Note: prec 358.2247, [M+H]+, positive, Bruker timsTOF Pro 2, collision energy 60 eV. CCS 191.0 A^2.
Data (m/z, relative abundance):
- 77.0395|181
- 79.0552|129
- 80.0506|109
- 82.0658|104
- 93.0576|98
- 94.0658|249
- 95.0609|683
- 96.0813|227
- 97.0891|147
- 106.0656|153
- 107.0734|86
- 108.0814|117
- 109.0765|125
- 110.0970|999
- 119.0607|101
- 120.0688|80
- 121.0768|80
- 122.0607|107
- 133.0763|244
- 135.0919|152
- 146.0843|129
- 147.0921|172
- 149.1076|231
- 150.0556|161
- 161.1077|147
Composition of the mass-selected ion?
C19H28N5O2+
List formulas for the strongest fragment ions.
149.1076 C9H13N2+; 133.0763 C8H9N2+; 110.0970 C7H12N+; 95.0609 C5H7N2+; 94.0658 C6H8N+
Looking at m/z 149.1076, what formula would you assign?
C9H13N2+
Which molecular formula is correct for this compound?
C19H27N5O2
Any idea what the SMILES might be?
CN1CCCC(CNC(=O)c2noc3c2CCCC3)C1c1ccnn1C
